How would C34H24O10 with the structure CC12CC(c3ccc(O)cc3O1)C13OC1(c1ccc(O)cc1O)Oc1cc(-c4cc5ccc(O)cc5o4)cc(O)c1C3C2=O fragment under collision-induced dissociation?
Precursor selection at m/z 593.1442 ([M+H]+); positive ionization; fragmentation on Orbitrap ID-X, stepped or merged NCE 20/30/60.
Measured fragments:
strong (>30%): 161.060 [C10H9O2+]
medium (5-30%): 137.023 [C7H5O3+] 213.055 [C13H9O3+] 227.034 [C13H7O4+] 229.050 [C13H9O4+] 255.065 [C15H11O4+] 257.044 [C14H9O5+] 345.076 [C21H13O5+] 455.113 [C27H19O7+] 457.092 [C26H17O8+] 465.097 [C28H17O7+] 483.107 [C28H19O8+] 593.143 [C34H25O10+]
weak (<5%): 81.034 [C5H5O+] 123.044 [C7H7O2+] 201.055 [C12H9O3+] 241.049 [C14H9O4+] 242.057 [C14H10O4+] 351.086 [C20H15O6+] 399.086 [C24H15O6+]
